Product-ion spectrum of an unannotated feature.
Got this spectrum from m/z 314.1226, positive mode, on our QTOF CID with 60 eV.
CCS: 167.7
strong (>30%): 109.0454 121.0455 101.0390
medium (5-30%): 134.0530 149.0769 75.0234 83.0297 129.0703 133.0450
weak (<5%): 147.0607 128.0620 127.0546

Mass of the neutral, [M+H]+ basis: 314.1226 - 1.0073 = 313.1153 Da
Elemental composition C15H20FNO3S (+1.7 ppm, RDBE 6), picked from 38 formulas within 10 ppm.
Explaining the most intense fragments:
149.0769 C10H10F+, loss of C5H11NO3S
147.0607 C10H8F+, loss of C5H13NO3S
134.0530 C9H7F+, loss of C6H14NO3S
133.0450 C9H6F+, loss of C6H15NO3S
129.0703 C10H9+, loss of C5H12FNO3S
121.0455 C8H6F+, loss of C7H15NO3S
109.0454 C7H6F+, loss of C8H15NO3S; fluorobenzyl
101.0390 C8H5+, loss of C7H16FNO3S
75.0234 C6H3+, loss of C9H18FNO3S
Product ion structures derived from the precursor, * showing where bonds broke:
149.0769 *C1(c2ccc(F)cc2)CCC1
147.0607 *C1(c2ccc(F)cc2)CCC1
129.0703 *c1ccc(C2(*)CCC2)cc1
75.0234 *c1ccc(*)cc1
Annotation: CS(=O)(=O)CCCNC(=O)C1(c2ccc(F)cc2)CCC1, C15H20FNO3S
